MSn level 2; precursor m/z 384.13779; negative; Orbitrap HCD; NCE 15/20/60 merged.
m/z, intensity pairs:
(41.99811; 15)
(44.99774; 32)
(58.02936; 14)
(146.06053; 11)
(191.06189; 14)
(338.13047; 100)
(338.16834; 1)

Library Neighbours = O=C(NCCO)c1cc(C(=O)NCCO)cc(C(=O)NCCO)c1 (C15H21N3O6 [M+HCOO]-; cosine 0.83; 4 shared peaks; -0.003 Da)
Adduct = [M+HCOO]-
Candidate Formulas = C11H17N9O4 (-2.2 ppm), C11H20ClF2N7O (+2.9 ppm), C11H23ClFN7S (-3.6 ppm), C19H18FN3O2 (+3.8 ppm); 28 CHNOPSFCl formulas within 5 ppm
Formula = C19H18FN3O2
Groups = amide; benzene ring; indole; aryl fluoride
Smiles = Cn1cc(C(=O)NC(CC(N)=O)c2ccccc2)c2cc(F)ccc21
